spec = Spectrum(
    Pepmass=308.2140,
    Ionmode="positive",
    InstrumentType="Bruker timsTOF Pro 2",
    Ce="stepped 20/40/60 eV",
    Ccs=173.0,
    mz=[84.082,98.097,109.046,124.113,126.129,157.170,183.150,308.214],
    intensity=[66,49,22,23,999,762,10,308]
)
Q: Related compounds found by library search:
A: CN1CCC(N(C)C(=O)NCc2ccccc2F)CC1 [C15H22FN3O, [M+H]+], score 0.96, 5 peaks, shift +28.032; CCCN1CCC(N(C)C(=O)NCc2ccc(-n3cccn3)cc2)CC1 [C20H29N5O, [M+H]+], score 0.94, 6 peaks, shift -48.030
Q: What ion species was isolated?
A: [M+H]+
Q: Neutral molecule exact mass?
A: 307.2060
Q: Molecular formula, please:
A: C17H26FN3O
Q: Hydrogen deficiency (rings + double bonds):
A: 6
Q: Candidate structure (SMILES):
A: CCCN1CCC(N(C)C(=O)NCc2ccccc2F)CC1
